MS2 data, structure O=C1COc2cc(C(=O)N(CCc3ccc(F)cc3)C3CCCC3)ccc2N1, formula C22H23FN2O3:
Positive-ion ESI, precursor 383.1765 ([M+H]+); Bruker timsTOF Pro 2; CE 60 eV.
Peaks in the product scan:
77.0398 241
78.0354 22
92.0500 80
94.0663 31
97.0463 21
102.0469 26
103.0553 999
105.0350 40
106.0295 122
120.0452 95
122.0609 31
123.0612 465
148.0399 313
150.0552 59
176.0349 591
CCS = 195.5
